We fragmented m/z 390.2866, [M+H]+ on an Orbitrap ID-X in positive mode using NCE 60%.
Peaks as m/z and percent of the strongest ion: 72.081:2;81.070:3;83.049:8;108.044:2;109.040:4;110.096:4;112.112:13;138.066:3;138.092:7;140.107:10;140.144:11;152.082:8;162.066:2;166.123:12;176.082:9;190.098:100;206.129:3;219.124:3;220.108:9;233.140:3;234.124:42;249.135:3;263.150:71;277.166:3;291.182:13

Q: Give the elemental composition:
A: C21H35N5O2
Q: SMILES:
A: COc1nccc(N2CCC(CC(=O)NCCCN3CCC(C)CC3)CC2)n1
Q: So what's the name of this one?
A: 2-[1-(2-METHOXYPYRIMIDIN-4-YL)PIPERIDIN-4-YL]-N-[3-(4-METHYLPIPERIDIN-1-YL)PROPYL]ACETAMIDE
